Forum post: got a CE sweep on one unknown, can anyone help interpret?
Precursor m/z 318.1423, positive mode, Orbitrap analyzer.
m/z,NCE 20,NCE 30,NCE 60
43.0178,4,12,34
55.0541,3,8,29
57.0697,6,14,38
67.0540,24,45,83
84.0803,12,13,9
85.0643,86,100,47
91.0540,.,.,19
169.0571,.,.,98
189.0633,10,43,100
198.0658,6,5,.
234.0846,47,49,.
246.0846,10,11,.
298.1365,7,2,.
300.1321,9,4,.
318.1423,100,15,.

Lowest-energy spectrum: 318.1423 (C14H19F3N3O2+) on top. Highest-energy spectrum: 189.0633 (C8H8F3N2+) on top.
What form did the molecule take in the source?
[M+H]+
Formula:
C14H18F3N3O2
Propose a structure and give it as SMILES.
O=C(Cn1nc(C(F)(F)F)cc1C1CC1)NCC1CCCO1
